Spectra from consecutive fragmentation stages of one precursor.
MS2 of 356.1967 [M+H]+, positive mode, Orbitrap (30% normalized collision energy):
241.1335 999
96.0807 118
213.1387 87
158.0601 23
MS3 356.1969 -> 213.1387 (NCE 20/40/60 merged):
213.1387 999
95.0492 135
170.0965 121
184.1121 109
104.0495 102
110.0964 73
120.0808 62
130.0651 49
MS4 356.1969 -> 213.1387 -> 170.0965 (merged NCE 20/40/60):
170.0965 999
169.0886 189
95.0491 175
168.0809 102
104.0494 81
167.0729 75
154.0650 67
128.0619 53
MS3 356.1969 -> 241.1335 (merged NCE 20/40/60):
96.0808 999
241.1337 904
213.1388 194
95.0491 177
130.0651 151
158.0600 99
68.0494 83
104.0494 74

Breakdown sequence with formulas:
C20H26N3O3+ -(C6H9NO3)-> C14H17N2+ -(C2H5N)-> C12H12N+
C20H26N3O3+ -(C5H9NO2)-> C15H17N2O+
1. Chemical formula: C20H25N3O3
2. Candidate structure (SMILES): O=C(C1CCCCN1Cc1cc(-c2ccccc2)no1)N1CCOCC1
